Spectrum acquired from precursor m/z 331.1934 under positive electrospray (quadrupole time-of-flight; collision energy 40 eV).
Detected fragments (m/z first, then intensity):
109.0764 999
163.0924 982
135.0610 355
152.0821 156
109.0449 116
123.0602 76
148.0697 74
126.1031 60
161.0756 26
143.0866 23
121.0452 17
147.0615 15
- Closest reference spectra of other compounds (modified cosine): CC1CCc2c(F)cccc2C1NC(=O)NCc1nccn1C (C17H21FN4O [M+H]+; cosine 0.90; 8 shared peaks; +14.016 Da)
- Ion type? [M+H]+
- Neutral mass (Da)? 330.1856
- Which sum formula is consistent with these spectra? C18H23FN4O
- Annotate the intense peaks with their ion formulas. 163.0924 C11H12F+; 152.0821 C7H10N3O+; 148.0697 C10H9F+; 135.0610 C9H8F+; 126.1031 C6H12N3+; 123.0602 C8H8F+; 109.0764 C6H9N2+; 109.0449 C7H6F+
- Substructure-indicative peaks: 109.0449 = fluorobenzyl
- Structure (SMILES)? CC1CCc2c(F)cccc2C1NC(=O)NCCc1cnn(C)c1
